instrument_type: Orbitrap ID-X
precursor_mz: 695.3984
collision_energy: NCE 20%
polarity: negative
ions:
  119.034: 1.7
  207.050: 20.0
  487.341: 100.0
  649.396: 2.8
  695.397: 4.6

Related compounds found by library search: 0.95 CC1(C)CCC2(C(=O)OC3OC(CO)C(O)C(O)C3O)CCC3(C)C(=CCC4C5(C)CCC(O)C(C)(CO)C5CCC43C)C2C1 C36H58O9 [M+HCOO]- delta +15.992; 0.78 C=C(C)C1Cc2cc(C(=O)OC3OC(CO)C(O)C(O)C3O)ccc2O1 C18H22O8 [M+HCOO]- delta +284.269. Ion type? [M+HCOO]-. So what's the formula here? C36H58O10. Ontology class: Prenol lipids / Terpene glycosides. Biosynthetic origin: Terpenoids; Triterpenoids. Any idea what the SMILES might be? CC1CCC2(C(=O)OC3OC(CO)C(O)C(O)C3O)CCC3(C)C(=CCC4C5(C)CC(O)C(O)C(C)(C)C5CCC43C)C2C1(C)O. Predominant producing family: Rosaceae.
